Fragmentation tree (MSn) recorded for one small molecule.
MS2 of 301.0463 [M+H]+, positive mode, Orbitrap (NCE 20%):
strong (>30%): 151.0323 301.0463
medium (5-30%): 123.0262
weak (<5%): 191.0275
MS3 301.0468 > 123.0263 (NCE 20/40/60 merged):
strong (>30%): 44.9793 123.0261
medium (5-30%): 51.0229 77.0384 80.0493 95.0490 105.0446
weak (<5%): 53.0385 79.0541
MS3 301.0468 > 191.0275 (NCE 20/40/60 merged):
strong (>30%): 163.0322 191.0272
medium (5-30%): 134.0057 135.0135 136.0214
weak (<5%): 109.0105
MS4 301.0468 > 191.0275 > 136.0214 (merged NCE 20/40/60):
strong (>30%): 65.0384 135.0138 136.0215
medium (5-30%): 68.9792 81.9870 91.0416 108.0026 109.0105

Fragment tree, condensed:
C15H13N2OS2+ -(C8H6N2OS)-> C7H7S+
C15H13N2OS2+ -(C6H6S)-> C9H7N2OS+ -(C2HNO)-> C7H6NS+
FORMULA: C15H12N2OS2
SMILES: O=C(CSc1ccccc1)Nc1ccc2scnc2c1
